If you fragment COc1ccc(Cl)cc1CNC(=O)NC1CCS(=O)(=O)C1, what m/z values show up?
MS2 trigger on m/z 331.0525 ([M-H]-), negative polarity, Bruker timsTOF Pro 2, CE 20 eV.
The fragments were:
213.0431 [100] C9H10ClN2O2-; 78.9862 [65] CH3O2S-; 331.0543 [22] C13H16ClN2O4S-; 181.0177 [19] C8H6ClN2O-; 196.0180 [11] C9H7ClNO2-; 181.0139 [9]; 181.0343 [5]
Ion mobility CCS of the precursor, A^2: 175.8
